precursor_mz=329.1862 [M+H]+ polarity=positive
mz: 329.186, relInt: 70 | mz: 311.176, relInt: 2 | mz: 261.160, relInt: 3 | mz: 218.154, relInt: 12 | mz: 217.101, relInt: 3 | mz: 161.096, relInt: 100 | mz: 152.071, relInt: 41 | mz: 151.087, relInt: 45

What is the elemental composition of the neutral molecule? C19H24N2O3. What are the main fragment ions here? 261.160 C15H21N2O2+, 218.154 C14H20NO+, 161.096 C11H13O+, 152.071 C8H10NO2+, 151.087 C8H11N2O+. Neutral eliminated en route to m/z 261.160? C4H4O. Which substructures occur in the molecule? amide; benzene ring; furan. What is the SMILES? CC(C)(C)c1ccc(C(=O)NCCCNC(=O)c2ccco2)cc1. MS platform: Orbitrap ID-X. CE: 20% (normalized).
